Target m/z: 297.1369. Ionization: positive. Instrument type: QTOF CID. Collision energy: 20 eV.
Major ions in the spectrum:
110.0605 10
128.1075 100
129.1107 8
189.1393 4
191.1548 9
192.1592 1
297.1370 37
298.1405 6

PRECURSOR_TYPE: [M+H]+. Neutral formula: C15H21ClN2O2. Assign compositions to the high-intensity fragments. 191.1548 C12H19N2+; 189.1393 C12H17N2+; 128.1075 C7H14NO+; 110.0605 C6H8NO+. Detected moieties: amide, alcohol, tertiary amine, benzene ring, piperidine, aryl chloride. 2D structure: O=C(CCN1CCC(CO)CC1)Nc1ccc(Cl)cc1.
